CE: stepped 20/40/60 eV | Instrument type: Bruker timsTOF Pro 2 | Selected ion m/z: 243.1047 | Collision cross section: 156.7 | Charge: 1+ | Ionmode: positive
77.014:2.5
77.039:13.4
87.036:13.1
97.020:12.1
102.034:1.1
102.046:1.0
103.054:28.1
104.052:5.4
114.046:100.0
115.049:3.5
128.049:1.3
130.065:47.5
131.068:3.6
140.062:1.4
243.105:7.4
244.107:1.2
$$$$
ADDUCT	[M+H]+
FORMULA	C13H11FN4
SMILES	CC(Nc1ncc(F)cn1)c1ccc(C#N)cc1
